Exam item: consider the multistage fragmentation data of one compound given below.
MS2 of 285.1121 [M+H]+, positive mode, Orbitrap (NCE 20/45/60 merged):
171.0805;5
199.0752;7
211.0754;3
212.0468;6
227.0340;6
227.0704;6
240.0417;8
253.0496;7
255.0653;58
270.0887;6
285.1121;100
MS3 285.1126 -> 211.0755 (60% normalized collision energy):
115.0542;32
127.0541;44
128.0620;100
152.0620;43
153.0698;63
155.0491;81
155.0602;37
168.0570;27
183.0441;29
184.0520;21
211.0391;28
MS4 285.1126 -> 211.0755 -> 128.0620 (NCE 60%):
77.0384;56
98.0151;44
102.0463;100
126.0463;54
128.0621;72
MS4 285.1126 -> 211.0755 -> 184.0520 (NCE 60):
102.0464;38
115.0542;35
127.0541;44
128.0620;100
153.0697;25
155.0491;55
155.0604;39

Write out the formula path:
C17H17O4+ -(C3H6O2)-> C14H11O2+ -(C2H3)-> C12H8O2+
Q: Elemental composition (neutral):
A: C17H16O4
Q: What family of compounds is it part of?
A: Furanocoumarins
Q: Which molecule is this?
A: Furopinnarin
Q: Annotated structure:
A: C=CC(C)(C)c1c2occc2c(OC)c2ccc(=O)oc12
Q: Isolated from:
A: Ruta pinnata
